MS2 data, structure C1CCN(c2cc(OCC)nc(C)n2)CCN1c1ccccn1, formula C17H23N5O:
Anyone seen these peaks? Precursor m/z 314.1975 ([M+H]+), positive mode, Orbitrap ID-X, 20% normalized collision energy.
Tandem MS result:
strong (> 30 %): [314.1973]
medium (5–30 %): [123.0917,135.0916,188.1070,194.1287]
weak (≤ 5 %): [110.0965,182.1287,192.1131,286.1665]
